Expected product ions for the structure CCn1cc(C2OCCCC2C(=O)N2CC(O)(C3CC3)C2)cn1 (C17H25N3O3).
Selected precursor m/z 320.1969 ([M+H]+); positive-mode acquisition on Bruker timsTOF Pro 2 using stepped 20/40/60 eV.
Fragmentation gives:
MZ:
77.0384, 79.0543, 81.0448, 95.0241, 96.0806, 109.0765, 123.0557, 135.0919, 140.0711, 147.0919, 161.1078, 163.1237, 175.1236, 179.0820, 207.1134, 218.1298, 302.1867, 320.1973
Relative intensity:
12, 9, 10, 7, 6, 35, 16, 16, 17, 6, 6, 36, 9, 6, 37, 11, 14, 100
annotation:
C6H5+, C6H7+, C4H5N2+, C4H3N2O+, C6H10N+, C6H9N2+, C6H7N2O+, C8H11N2+, C7H10NO2+, C9H11N2+, C10H13N2+, C10H15N2+, C11H15N2+, C9H11N2O2+, C11H15N2O2+, C12H16N3O+, C17H24N3O2+, C17H26N3O3+
CCS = 180.9
